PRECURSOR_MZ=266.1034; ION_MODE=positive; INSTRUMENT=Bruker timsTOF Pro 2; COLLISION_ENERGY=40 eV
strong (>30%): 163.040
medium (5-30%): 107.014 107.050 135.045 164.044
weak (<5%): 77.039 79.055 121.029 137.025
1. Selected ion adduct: [M+H]+
2. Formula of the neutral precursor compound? C13H15NO5
3. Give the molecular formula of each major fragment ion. 163.040 C9H7O3+, 107.050 C7H7O+, 107.014 C6H3O2+
4. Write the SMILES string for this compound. CC(CNC(=O)c1cccc2c1OCCO2)C(=O)O
5. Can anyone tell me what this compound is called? 3-[(2,3-dihydro-1,4-benzodioxin-5-yl)formamido]-2-methylpropanoic acid
